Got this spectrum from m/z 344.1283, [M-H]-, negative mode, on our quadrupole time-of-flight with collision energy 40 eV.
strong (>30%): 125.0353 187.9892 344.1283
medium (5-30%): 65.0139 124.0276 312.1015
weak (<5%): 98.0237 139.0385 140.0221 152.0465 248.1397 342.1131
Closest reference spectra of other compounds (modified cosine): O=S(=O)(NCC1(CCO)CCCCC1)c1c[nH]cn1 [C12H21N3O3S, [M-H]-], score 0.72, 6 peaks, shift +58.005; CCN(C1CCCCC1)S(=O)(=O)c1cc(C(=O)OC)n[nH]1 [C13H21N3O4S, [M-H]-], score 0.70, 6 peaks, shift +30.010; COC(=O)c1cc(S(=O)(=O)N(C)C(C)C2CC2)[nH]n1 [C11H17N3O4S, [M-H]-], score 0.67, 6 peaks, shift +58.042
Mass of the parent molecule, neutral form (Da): 345.1358
Formulas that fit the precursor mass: C14H23N3O5S (-0.8 ppm), C13H26F2NO3PS (+4.8 ppm), C18H15N7O (+5.1 ppm); 65 CHNOPSFCl formulas within 10 ppm
Formula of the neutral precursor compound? C14H23N3O5S
Product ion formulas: 312.1015 C13H18N3O4S-; 187.9892 C5H4N2O4S-; 125.0353 C5H5N2O2-; 124.0276 C5H4N2O2-; 65.0139 C3HN2-
Which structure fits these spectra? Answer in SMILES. COCCC1(CNS(=O)(=O)c2cc(C(=O)OC)n[nH]2)CCCC1
